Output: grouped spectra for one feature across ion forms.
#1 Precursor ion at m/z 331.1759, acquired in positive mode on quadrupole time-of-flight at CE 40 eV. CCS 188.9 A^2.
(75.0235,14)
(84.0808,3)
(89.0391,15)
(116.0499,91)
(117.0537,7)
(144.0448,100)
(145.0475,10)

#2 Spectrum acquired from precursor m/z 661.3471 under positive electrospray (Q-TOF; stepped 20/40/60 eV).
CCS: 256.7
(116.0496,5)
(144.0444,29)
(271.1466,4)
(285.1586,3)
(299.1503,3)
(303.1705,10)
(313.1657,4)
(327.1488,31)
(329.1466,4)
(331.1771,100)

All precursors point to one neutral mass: 330.1686 from 331.1759 as [M+H]+, 330.1699 from 661.3471 as [2M+H]+.
Formula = C17H22N4O3
Fragments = from the [M+H]+ precursor, 144.0448 C9H6NO+, 116.0499 C8H6N+, 89.0391 C7H5+, 75.0235 C6H3+
Name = 6-(methoxymethyl)-2,2-dimethyl-4-[3-(1H-1,2,3-triazol-1-yl)benzoyl]morpholine
Smiles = COCC1CN(C(=O)c2cccc(-n3ccnn3)c2)CC(C)(C)O1
